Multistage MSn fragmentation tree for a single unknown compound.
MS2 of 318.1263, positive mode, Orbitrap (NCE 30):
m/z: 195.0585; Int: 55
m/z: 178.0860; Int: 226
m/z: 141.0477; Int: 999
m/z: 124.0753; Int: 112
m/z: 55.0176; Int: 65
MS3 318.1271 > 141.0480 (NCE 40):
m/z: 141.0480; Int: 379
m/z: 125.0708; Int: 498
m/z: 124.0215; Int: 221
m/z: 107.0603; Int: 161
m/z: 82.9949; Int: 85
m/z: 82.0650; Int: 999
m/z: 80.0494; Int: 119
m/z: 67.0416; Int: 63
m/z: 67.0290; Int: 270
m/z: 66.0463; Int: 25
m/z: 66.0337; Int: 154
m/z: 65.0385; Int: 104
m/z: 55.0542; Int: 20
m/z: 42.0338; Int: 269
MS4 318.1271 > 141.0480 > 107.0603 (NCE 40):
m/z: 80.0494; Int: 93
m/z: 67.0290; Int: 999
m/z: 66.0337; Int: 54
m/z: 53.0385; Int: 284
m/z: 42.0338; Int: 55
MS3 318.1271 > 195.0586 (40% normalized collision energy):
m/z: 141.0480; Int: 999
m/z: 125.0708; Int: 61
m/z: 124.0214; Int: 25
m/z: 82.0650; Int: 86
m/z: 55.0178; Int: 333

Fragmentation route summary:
C16H20N3O2S+ -(C10H11NO2)-> C6H9N2S+ -(H2S)-> C6H7N2+
C16H20N3O2S+ -(C7H9NO)-> C9H11N2OS+
ADDUCT: [M+H]+
FORMULA: C16H19N3O2S
SMILES: COc1ccccc1NC(=O)CCSc1nc(C)cc(C)n1
NAME: 3-[(4,6-dimethyl-2-pyrimidinyl)sulfanyl]-N-(2-methoxyphenyl)propanamide
